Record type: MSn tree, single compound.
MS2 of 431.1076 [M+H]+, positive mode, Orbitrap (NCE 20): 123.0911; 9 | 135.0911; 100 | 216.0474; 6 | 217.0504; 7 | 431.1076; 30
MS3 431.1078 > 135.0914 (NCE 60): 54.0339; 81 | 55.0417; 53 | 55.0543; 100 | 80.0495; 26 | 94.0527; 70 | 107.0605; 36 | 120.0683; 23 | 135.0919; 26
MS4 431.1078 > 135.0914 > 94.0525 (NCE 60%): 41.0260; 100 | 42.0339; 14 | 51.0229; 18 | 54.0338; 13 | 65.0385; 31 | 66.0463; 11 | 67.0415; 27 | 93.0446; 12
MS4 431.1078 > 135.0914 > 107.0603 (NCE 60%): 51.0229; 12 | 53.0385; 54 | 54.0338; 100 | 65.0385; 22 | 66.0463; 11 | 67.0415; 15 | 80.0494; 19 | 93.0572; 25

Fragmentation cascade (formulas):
C20H24BrN4O2+ -(C12H13BrN2O2)-> C8H11N2+ -(C3H5)-> C5H6N2+
C20H24BrN4O2+ -(C12H13BrN2O2)-> C8H11N2+ -(C2H4)-> C6H7N2+
1. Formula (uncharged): C20H23BrN4O2
2. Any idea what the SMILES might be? O=C(NCc1cnc2n1CCCC2)C1CCCN1C(=O)c1ccc(Br)cc1
